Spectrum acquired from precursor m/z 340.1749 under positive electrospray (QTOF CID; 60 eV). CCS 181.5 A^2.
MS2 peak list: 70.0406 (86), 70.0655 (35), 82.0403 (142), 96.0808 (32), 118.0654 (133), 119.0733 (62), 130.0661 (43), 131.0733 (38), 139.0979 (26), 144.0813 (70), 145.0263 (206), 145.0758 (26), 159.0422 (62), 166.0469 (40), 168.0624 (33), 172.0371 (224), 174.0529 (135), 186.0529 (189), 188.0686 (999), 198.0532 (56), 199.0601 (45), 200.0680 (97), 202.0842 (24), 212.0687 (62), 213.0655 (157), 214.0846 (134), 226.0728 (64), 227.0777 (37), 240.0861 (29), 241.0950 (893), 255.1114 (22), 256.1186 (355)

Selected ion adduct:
[M+H]+
What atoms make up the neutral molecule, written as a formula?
C16H20F3N5
2D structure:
CC1CN(c2ccc(C(F)(F)F)cc2)CC(C)N1Cc1nc[nH]n1
Record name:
2,6-dimethyl-1-[(1H-1,2,4-triazol-3-yl)methyl]-4-[4-(trifluoromethyl)phenyl]piperazine
